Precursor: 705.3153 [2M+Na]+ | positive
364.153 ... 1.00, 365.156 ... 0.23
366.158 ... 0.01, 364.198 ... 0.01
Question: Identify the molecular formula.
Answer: C20H23NO4
Question: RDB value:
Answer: 10
Question: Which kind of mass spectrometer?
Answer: Bruker timsTOF Pro 2
Question: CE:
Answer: 40 eV
Question: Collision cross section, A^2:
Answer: 252.5
